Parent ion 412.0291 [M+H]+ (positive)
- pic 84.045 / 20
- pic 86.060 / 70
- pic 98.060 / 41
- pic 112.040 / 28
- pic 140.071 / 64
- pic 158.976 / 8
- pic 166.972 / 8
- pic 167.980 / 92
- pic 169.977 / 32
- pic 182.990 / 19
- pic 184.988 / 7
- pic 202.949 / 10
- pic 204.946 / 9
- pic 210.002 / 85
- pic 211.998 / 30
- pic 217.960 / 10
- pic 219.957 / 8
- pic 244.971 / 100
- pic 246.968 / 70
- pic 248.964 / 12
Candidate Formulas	C15H9Cl2F2N7O (+1.1 ppm), C14H14N5O4PS2 (-1.6 ppm), C17H15Cl2N3O3S (+1.7 ppm), C18H7F2N5O3S (-4.7 ppm), C11H11ClF5N3O6 (-9.3 ppm); 242 CHNOPSFCl formulas within 10 ppm
Formula	C17H15Cl2N3O3S
Precursor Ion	C17H16Cl2N3O3S+
Rdbe	11
Smiles	O=C(CCCN1C(=O)CCC1=O)Nc1nc(-c2cc(Cl)ccc2Cl)cs1
Instrument	Bruker timsTOF Pro 2
Collision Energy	60 eV
Ccs	194.5
